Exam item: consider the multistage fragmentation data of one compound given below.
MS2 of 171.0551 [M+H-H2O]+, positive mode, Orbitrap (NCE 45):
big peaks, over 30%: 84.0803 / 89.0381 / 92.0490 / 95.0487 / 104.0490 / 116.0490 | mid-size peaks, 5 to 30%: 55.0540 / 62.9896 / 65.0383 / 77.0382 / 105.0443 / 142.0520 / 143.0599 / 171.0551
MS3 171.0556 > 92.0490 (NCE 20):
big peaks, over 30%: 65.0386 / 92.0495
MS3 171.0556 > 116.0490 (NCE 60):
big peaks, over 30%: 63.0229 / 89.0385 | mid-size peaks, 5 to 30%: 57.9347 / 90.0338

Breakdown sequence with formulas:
C10H7N2O+ -(C2HNO)-> C8H6N+
Formula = C10H8N2O2
Smiles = O=C(O)c1cn(-c2ccccc2)cn1
